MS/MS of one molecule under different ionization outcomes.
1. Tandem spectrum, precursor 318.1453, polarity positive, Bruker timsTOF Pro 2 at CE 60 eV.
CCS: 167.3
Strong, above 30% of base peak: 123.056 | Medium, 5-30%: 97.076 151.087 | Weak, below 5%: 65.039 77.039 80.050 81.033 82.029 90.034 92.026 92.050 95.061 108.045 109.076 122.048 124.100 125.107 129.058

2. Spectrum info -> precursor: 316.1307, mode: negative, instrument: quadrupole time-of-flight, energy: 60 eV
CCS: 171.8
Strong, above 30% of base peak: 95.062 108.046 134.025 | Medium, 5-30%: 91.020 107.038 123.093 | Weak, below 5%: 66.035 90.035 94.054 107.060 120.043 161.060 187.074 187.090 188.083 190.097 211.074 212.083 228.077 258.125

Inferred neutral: 317.1380 from 318.1453 as [M+H]+; 317.1380 from 316.1307 as [M-H]-
Which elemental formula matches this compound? C16H19N3O4
Determine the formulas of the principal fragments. from the [M-H]- precursor, 134.025 C7H4NO2-; 123.093 C7H11N2-; 108.046 C6H6NO-; 107.038 C6H5NO-; 95.062 C5H7N2-
Which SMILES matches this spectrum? CCn1nc(C)c(C(=O)Nc2cccc(OCC(=O)O)c2)c1C
